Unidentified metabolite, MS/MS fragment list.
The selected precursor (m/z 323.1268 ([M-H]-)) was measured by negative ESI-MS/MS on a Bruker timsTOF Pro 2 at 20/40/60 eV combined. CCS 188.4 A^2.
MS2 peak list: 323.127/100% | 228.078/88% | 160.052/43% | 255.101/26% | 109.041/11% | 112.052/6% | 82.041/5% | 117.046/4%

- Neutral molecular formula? C16H16N6O2
- SMILES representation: n1c(-c2cccc(C(=O)NCc3n[nH]c(C)n3)c2)noc1C1CC1
- Putative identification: 3-(5-cyclopropyl-1,2,4-oxadiazol-3-yl)-N-[(5-methyl-1H-1,2,4-triazol-3-yl)methyl]benzamide
